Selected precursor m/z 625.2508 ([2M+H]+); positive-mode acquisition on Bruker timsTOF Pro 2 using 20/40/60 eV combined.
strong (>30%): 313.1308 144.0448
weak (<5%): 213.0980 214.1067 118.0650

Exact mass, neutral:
312.1222
Molecular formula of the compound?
C16H16N4O3
Resolved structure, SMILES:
O=C(NC1COCC1Oc1cn[nH]c1)c1ccc2cc[nH]c2c1
